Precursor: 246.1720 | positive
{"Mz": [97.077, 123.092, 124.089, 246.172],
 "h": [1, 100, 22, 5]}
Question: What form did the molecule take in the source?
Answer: [M+H]+
Question: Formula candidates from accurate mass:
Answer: C10H20FN5O (-1.9 ppm), C13H19N5 (+2.8 ppm), C12H24ClN3 (-4.7 ppm), C12H23NO4 (+8.2 ppm)
Question: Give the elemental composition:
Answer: C13H19N5
Question: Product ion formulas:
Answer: 124.089 C6H10N3+, 123.092 C7H11N2+
Question: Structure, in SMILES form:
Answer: Cc1cnc(C)c(NCc2c(C)nn(C)c2C)n1
Question: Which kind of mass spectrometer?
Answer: Bruker timsTOF Pro 2
Question: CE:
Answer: stepped 20/40/60 eV
Question: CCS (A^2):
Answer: 166.7
